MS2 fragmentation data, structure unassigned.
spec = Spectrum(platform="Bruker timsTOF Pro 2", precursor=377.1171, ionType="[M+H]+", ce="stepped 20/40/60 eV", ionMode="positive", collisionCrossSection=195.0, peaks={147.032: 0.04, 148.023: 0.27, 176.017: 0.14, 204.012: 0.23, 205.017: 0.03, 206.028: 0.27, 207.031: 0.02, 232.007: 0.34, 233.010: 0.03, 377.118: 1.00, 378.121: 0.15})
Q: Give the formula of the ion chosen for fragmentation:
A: C18H21N2O5S+
Q: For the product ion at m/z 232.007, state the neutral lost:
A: C7H15NO2
Q: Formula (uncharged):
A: C18H20N2O5S
Q: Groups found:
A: amide, alcohol, benzene ring, thiazole
Q: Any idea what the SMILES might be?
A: O=C(NCC1(CO)CCOCC1)c1cnc(-c2ccc3c(c2)OCO3)s1
